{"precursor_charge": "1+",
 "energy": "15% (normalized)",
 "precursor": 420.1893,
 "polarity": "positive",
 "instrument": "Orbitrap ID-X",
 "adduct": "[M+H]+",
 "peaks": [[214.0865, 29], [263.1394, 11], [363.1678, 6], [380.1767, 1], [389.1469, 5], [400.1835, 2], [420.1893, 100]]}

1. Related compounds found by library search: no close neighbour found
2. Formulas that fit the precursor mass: C22H24F3N3O2 (-0.1 ppm), C14H26ClF4N7O (-0.8 ppm), C19H31ClFN3O2S (+2.6 ppm), C16H35ClNO7P (-4.6 ppm); 62 CHNOPSFCl formulas within 5 ppm
3. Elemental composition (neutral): C22H24F3N3O2
4. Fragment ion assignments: 389.1469 C21H20F3N2O2+, 363.1678 C20H22F3N2O+, 214.0865 C13H12NO2+
5. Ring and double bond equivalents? 11
6. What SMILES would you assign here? CNC(=O)N1CCCC(c2cccc(C(=O)NCc3ccc(C(F)(F)F)cc3)c2)C1
7. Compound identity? N-METHYL-3-[3-({[4-(TRIFLUOROMETHYL)PHENYL]METHYL}CARBAMOYL)PHENYL]PIPERIDINE-1-CARBOXAMIDE
